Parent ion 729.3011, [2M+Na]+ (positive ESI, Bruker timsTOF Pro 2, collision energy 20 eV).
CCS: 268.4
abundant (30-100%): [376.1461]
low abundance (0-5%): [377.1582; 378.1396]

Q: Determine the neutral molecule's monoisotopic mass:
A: 353.1562
Q: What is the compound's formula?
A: C20H23N3OS
Q: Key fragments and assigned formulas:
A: 376.1461 C20H23N3NaOS+
